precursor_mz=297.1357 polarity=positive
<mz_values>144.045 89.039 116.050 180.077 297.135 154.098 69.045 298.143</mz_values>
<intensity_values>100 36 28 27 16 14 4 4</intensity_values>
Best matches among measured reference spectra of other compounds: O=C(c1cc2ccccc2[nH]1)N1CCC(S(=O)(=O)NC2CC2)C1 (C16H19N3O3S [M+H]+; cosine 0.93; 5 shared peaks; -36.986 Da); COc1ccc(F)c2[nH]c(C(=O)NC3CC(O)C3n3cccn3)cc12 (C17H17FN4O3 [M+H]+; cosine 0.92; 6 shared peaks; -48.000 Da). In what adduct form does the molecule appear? [M+H]+. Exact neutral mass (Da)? 296.1273. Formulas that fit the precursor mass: C16H16N4O2 (+3.7 ppm), C8H21ClN8S (-4.8 ppm), C16H24OS2 (+5.3 ppm), C11H22FN2O4P (-5.7 ppm), C21H16N2 (-9.9 ppm); 30 CHNOPSFCl formulas within 10 ppm. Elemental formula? C16H16N4O2. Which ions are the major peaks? 180.077 C8H10N3O2+; 144.045 C9H6NO+; 116.050 C8H6N+. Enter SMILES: O=C(NC1CC(O)C1n1cccn1)c1cc2ccccc2[nH]1. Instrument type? Bruker timsTOF Pro 2. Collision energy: stepped 20/40/60 eV.
